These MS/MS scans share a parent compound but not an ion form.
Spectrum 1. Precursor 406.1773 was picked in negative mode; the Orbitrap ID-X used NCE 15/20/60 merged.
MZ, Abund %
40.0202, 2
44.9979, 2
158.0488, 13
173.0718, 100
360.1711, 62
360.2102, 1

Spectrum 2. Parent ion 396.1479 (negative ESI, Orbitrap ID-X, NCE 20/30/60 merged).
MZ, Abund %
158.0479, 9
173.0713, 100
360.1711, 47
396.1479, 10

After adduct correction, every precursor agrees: 361.1791 from 406.1773 as [M+HCOO]-; 361.1785 from 396.1479 as [M+Cl]-.
- Predicted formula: C22H23N3O2
- Top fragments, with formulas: from the [M+Cl]- precursor, 360.1711 C22H22N3O2-, 173.0713 C10H9N2O-
- Output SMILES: c1c(NC(=O)NC2(C)CCCc3ccccc32)ccc2ccc(=O)n(C)c12
